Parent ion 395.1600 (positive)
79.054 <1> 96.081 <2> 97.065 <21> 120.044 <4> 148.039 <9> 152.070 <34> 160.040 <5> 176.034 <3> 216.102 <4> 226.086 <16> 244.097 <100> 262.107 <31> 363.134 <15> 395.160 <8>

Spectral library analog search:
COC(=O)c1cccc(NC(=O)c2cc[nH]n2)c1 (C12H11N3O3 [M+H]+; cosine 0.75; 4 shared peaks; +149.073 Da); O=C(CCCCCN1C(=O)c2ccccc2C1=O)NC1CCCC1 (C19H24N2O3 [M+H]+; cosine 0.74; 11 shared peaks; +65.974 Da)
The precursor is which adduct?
[M+H]+
What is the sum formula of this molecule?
C22H22N2O5
Determine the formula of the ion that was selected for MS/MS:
C22H23N2O5+
Annotated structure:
c1cc(NC(=O)CCCCCN2C(=O)c3ccccc3C2=O)ccc1C(=O)OC
Compound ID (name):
methyl 4-{[6-(1,3-dioxo-1,3-dihydro-2H-isoindol-2-yl)hexanoyl]amino}benzoate
Instrument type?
Orbitrap ID-X
Which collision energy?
NCE 15%
